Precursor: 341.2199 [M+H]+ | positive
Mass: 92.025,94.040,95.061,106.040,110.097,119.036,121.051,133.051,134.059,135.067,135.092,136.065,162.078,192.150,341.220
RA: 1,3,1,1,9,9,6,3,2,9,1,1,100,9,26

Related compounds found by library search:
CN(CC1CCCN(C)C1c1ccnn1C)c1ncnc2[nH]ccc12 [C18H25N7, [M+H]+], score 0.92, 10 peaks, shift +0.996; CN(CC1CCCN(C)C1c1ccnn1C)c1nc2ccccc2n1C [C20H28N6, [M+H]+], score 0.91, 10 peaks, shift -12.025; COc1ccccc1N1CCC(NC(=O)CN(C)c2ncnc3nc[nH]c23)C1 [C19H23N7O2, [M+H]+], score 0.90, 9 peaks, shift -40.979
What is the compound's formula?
C17H24N8
What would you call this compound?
N-methyl-N-{[(2R,3S)-1-methyl-2-(1-methyl-1H-pyrazol-5-yl)piperidin-3-yl]methyl}-7H-purin-6-amine
In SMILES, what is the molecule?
CN(CC1CCCN(C)C1c1ccnn1C)c1ncnc2nc[nH]c12
Instrument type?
Bruker timsTOF Pro 2
Collision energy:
20/40/60 eV combined
CCS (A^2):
179.5
